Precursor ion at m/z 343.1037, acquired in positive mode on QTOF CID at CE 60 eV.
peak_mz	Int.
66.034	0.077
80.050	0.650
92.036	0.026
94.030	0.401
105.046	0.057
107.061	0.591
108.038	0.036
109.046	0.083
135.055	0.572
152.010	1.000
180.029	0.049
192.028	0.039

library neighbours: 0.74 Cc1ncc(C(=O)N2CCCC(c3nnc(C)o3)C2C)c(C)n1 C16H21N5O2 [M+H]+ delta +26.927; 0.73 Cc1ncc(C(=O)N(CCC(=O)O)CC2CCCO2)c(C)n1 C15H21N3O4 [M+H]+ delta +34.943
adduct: [M+H]+
neutral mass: 342.0951
formula: C17H15FN4OS
fragments: 192.028 C10H7FNS+; 180.029 C9H7FNS+; 135.055 C7H7N2O+; 109.046 C7H6F+
groups: amide, benzene ring, thiazole, pyrimidine, aryl fluoride
name: N-{[4-(2-fluorophenyl)-1,3-thiazol-2-yl]methyl}-2,4-dimethylpyrimidine-5-carboxamide
smiles: Cc1ncc(C(=O)NCc2nc(-c3ccccc3F)cs2)c(C)n1
